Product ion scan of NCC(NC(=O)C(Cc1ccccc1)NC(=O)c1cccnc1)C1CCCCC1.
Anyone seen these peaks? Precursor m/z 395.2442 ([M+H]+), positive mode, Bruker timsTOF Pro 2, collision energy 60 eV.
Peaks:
78.035:38[C5H4N+] 106.030:100[C6H4NO+] 109.102:4[C8H13+] 120.082:7[C8H10N+] 225.104:6[C14H13N2O+]
Collision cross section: 201.8
